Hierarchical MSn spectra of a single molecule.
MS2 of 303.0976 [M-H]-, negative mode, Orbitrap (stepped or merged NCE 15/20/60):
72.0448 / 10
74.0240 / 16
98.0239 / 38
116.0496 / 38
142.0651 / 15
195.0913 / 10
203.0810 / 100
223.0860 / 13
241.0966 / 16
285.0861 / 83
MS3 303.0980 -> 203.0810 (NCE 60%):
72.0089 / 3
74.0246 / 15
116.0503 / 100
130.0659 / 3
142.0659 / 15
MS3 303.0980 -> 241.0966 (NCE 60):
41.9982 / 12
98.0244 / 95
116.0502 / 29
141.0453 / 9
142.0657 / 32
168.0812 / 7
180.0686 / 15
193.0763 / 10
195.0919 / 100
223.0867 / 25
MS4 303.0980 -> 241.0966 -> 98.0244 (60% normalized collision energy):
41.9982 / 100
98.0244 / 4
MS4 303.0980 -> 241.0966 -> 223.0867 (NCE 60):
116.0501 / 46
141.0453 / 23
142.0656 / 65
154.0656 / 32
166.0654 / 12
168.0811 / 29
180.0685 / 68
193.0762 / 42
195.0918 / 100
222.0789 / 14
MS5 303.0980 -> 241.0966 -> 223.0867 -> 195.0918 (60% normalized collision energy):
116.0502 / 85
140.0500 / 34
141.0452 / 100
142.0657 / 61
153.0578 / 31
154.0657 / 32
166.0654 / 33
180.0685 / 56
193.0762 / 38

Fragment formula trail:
C15H15N2O5- -(C4H4O3)-> C11H11N2O2-
C15H15N2O5- -(CH2O3)-> C14H13N2O2- -(C10H9N)-> C4H4NO2-
C15H15N2O5- -(CH2O3)-> C14H13N2O2- -(H2O)-> C14H11N2O- -(CO)-> C13H11N2-
- Molecular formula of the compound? C15H16N2O5
- Name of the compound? N-(3-carboxypropanoyl)tryptophan
- Compound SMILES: O=C(O)CCC(=O)NC(Cc1c[nH]c2ccccc12)C(=O)O
- Which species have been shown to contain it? Glycine max
